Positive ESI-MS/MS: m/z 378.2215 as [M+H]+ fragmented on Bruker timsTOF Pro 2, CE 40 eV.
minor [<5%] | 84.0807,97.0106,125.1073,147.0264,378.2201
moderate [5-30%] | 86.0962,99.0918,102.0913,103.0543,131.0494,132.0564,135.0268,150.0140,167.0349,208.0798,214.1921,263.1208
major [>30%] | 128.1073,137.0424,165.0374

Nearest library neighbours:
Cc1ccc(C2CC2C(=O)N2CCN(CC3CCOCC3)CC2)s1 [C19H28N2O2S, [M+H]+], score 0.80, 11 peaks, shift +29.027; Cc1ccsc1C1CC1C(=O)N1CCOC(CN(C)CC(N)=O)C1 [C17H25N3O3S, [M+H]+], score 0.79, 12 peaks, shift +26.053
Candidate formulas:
C28H27N (-0.3 ppm), C20H31N3O2S (+1.4 ppm), C17H30ClF2N5 (-4.1 ppm); 44 CHNOPSFCl formulas within 10 ppm
Anyone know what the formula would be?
C20H31N3O2S
Identify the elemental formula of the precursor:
C20H32N3O2S+
Candidate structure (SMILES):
CCN1CCOC(CN2CCN(C(=O)C3CC3c3sccc3C)CC2)C1
